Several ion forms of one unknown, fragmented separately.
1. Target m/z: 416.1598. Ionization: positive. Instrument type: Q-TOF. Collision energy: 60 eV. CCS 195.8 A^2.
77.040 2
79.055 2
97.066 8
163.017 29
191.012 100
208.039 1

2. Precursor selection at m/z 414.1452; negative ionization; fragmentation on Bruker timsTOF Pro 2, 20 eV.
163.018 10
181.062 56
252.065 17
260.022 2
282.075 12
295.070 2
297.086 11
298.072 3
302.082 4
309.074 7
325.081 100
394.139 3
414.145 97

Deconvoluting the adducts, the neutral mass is 415.1525 from 416.1598 as [M+H]+; 415.1525 from 414.1452 as [M-H]-.
1. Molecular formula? C19H21F4N3O3
2. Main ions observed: from the [M+H]+ precursor, 97.066 C6H9O+
3. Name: 2-fluoro-N-[(oxan-4-yl)[3-(propan-2-yl)-1,2,4-oxadiazol-5-yl]methyl]-5-(trifluoromethyl)benzamide
4. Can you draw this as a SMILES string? CC(C)c1noc(C(NC(=O)c2cc(C(F)(F)F)ccc2F)C2CCOCC2)n1
